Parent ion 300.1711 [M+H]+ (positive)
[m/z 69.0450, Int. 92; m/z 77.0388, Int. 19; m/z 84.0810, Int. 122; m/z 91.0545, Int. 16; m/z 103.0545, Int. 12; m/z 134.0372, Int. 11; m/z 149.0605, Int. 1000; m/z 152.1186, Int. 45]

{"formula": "C17H21N3O2", "fragments": "152.1186 C8H14N3+, 149.0605 C9H9O2+, 84.0810 C5H10N+, 69.0450 C3H5N2+", "diagnostic_ions": "84.0810 = tetrahydropyridinium (piperidine type)", "smiles": "CCc1ccc(C(=O)N2CCC(n3ccnc3)CC2)c(O)c1", "instrument": "Bruker timsTOF Pro 2", "collision_energy": "40 eV", "ccs": "169.8"}
